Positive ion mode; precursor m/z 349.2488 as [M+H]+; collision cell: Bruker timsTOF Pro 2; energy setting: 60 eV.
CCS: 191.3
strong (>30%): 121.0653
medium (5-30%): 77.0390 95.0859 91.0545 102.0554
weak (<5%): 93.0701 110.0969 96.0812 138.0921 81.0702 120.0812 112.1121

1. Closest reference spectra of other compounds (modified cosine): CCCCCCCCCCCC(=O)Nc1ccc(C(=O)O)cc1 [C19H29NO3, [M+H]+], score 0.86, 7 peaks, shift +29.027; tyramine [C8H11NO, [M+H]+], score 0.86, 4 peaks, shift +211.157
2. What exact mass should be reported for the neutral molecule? 348.2413
3. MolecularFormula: C20H32N2O3
4. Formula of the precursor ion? C20H33N2O3+
5. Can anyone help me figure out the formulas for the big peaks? 138.0921 C8H12NO+, 121.0653 C8H9O+, 110.0969 C7H12N+, 96.0812 C6H10N+, 95.0859 C7H11+, 93.0701 C7H9+, 91.0545 C7H7+, 77.0390 C6H5+
6. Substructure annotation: methoxy; urea; benzene ring
7. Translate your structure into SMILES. CCCOc1ccc(CNC(=O)N2CCCC(C)(OC)CC2)c(C)c1
